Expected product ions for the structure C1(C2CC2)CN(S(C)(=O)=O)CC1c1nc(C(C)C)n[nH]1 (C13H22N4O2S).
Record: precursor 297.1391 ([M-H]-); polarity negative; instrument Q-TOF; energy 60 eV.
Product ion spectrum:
- +++ (> 30 %): 160.088 [C9H10N3-]; 174.104 [C10H12N3-]; 176.119 [C10H14N3-]
- ++ (5–30 %): 108.057 [C5H6N3-]; 120.056 [C6H6N3-]; 123.080; 136.088 [C7H10N3-]; 149.097; 161.097; 203.130 [C11H15N4-]; 219.161 [C12H19N4-]
- + (≤ 5 %): 124.089 [C6H10N3-]
CCS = 179.8
